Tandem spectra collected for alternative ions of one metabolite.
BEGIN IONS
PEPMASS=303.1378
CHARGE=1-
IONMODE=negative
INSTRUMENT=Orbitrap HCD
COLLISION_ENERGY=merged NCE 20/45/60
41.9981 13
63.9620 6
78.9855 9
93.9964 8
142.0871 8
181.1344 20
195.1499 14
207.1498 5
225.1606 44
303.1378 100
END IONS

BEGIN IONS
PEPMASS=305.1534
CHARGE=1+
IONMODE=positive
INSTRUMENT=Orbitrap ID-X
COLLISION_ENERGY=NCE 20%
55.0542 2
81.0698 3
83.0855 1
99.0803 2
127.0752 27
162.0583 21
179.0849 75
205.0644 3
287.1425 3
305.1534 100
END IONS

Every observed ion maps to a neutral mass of 304.1451 from 303.1378 as [M-H]-, 304.1461 from 305.1534 as [M+H]+.
1. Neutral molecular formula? C13H24N2O4S
2. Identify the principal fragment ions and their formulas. from the [M+H]+ precursor, 287.1425 C13H23N2O3S+; 179.0849 C6H15N2O2S+; 162.0583 C6H12NO2S+; 127.0752 C7H11O2+; 81.0698 C6H9+
3. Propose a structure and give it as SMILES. CC1CC(C(=O)NC2CCCN(S(C)(=O)=O)C2)CCO1
